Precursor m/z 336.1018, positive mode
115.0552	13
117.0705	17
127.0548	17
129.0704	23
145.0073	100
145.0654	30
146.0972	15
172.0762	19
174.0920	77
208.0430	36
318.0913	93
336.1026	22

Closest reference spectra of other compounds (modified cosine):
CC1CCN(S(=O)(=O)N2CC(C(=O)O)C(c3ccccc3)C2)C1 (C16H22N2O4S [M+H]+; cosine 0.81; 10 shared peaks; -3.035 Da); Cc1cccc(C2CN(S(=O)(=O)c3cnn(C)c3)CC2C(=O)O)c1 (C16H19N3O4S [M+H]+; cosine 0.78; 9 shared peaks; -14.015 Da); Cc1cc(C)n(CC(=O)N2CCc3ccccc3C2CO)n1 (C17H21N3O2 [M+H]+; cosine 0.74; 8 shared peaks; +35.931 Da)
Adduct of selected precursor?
[M+H]+
neutral_monoisotopic_mass:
335.0940
Elemental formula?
C15H17N3O4S
Any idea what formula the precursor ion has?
C15H18N3O4S+
Annotated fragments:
318.0913 C15H16N3O3S+; 208.0430 C10H10NO2S+; 174.0920 C11H12NO+; 172.0762 C11H10NO+; 145.0654 C10H9O+; 145.0073 C4H5N2O2S+; 129.0704 C10H9+; 117.0705 C9H9+
Predicted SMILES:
OC(=O)C1CN(S(=O)(=O)c2cn[nH]c2C)CC1c1ccccc1
MS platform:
Bruker timsTOF Pro 2
Collision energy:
20/40/60 eV combined
CCS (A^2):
179.9
